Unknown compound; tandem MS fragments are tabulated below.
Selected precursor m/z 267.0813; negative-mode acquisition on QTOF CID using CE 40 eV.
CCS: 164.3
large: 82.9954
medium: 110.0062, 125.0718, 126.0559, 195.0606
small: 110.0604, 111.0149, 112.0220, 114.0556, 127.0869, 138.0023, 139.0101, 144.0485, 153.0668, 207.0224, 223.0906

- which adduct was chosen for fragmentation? [M-H]-
- State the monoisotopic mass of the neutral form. 268.0882
- Peak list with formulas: 126.0559 C6H8NO2-, 110.0062 C5H4NS-, 82.9954 C4H3S-
- Assigned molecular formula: C12H16N2O3S
- In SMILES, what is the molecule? O=C(CN1CCCC1C(=O)O)NCc1cccs1
